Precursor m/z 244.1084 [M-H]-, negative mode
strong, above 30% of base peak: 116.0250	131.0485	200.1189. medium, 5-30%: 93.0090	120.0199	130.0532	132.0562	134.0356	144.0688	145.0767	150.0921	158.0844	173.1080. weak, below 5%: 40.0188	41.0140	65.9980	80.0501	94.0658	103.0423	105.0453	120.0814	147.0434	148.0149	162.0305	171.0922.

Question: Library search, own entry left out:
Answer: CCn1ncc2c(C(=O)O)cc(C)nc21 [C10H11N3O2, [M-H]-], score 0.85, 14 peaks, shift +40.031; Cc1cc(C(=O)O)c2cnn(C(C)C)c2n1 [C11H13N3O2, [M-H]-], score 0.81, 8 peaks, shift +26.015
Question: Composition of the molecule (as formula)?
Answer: C13H15N3O2
Question: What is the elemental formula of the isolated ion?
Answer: C13H14N3O2-
Question: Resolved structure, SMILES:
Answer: Cc1cc(C(=O)O)c2cnn(C3CCCC3)c2n1
Question: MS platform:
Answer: Orbitrap ID-X
Question: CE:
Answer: NCE 60%
